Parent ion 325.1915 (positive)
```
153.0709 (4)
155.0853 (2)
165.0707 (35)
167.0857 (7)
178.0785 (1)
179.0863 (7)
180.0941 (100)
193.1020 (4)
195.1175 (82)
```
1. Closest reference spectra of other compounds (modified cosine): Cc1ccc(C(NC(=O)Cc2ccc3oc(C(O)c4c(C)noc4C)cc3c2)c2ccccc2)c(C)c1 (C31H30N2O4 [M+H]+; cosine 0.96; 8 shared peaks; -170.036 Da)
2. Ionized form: [M+H]+
3. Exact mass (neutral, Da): 324.1838
4. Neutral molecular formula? C20H24N2O2
5. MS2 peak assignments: 195.1175 C15H15+, 193.1020 C15H13+, 180.0941 C14H12+, 179.0863 C14H11+
6. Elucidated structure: O=C(NC(c1cccc(C)c1)c1cccc(C)c1)N1CCC1CO
7. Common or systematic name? N-[bis(3-methylphenyl)methyl]-2-(hydroxymethyl)azetidine-1-carboxamide
8. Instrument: Bruker timsTOF Pro 2
9. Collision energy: 40 eV
10. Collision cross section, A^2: 186.1
